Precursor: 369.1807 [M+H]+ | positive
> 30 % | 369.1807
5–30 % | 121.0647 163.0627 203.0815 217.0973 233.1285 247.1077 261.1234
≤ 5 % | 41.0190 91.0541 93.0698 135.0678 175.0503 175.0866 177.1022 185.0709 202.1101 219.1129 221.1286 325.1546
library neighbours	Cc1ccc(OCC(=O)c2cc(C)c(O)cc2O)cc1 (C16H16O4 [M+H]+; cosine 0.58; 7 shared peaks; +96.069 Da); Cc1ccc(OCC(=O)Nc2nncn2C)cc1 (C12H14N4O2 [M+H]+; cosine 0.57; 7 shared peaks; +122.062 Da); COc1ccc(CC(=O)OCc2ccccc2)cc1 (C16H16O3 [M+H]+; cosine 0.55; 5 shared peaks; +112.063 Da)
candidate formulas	C21H24N2O4 (-0.5 ppm), C9H24F4N8OS (+1.2 ppm), C15H25N6O3P (+2.3 ppm), C16H24F4N2O3 (+3.0 ppm); 35 CHNOPSFCl formulas within 5 ppm
formula	C21H24N2O4
smiles	c1cc(N2CCCCC2=O)c(OC)cc1NC(=O)COc1cccc(C)c1
instrument	Orbitrap ID-X
collision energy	merged NCE 20/45/60
